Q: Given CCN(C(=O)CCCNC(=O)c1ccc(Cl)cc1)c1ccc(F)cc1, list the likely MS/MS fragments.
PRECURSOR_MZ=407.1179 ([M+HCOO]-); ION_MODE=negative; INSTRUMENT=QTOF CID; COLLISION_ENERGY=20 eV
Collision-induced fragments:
138.0725 330
222.0331 999
223.0454 36
361.1208 23
Collision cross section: 191.1
